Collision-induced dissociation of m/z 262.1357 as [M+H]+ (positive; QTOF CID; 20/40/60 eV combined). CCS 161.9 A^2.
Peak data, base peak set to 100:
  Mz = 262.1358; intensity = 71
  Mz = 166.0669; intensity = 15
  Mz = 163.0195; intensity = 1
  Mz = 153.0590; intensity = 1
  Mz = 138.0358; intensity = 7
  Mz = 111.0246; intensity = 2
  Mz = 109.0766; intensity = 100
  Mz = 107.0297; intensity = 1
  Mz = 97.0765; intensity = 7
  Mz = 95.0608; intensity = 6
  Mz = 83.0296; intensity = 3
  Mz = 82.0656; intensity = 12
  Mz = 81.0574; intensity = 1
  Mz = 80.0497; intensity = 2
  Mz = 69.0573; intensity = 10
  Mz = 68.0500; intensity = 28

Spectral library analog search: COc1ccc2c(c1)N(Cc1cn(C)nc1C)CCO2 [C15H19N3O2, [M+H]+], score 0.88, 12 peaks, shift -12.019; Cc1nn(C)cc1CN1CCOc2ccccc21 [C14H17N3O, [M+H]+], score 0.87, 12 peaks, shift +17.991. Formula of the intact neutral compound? C14H16FN3O. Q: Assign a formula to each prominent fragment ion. 166.0669 C9H9FNO+; 138.0358 C7H5FNO+; 109.0766 C6H9N2+; 97.0765 C5H9N2+; 95.0608 C5H7N2+. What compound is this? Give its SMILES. Cc1nn(C)cc1CN1CCOc2cc(F)ccc21. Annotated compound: 4-[(1,3-dimethyl-1H-pyrazol-4-yl)methyl]-7-fluoro-3,4-dihydro-2H-1,4-benzoxazine.
